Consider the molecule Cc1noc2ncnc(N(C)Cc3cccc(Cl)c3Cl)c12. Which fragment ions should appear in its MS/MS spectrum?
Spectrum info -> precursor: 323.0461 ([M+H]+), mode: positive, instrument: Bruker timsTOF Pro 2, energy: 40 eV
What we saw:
LOW, below 5%: [82.0296, 109.0403, 124.0079]
MID, 5-30%: [123.0001, 163.0620, 185.9876]
HIGH, above 30% of base peak: [158.9767]
